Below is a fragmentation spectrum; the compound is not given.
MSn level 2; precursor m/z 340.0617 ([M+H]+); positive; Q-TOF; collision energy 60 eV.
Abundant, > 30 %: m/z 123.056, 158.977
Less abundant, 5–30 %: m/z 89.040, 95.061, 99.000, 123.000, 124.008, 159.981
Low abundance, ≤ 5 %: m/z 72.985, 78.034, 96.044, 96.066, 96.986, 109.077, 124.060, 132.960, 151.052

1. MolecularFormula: C15H15Cl2N3O2
2. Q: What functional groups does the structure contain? amide; benzene ring; aryl chloride
3. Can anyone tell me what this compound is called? N-[(3,5-dichlorophenyl)methyl]-N,5,6-trimethyl-3-oxo-3,4-dihydropyrazine-2-carboxamide
4. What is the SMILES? Cc1nc(C(=O)N(C)Cc2cc(Cl)cc(Cl)c2)c(=O)[nH]c1C
